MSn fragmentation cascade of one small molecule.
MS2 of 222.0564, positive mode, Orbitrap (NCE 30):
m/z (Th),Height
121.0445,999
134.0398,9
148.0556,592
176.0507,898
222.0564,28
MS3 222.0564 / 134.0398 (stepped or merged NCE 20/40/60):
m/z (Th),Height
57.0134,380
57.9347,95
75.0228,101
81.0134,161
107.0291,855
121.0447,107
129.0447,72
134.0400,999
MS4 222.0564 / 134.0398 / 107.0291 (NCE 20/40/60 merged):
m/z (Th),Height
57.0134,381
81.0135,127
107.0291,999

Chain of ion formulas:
C11H9FNO3+, minus C3H4O3 gives C8H5FN+, minus CHN gives C7H4F+
Adduct: [M+H]+
Formula: C11H8FNO3
Smiles: O=C(O)Cc1coc(-c2ccc(F)cc2)n1
